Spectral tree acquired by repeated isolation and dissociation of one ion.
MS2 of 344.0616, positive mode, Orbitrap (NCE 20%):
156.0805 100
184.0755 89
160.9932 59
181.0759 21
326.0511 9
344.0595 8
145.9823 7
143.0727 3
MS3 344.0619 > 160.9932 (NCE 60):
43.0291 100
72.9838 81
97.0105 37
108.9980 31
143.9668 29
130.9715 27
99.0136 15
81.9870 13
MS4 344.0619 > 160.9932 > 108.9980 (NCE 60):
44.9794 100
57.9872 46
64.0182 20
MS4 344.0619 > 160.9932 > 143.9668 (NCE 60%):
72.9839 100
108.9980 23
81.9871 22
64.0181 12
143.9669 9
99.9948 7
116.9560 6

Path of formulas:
C17H15ClN3OS+ -(C12H9NO)-> C5H6ClN2S+ -(ClH3N)-> C5H3NS+
C17H15ClN3OS+ -(C12H9NO)-> C5H6ClN2S+ -(H3N)-> C5H3ClNS+
adduct: [M+H]+
formula: C17H14ClN3OS
smiles: O=C(CNc1cccc2ccccc12)NN=Cc1ccc(Cl)s1
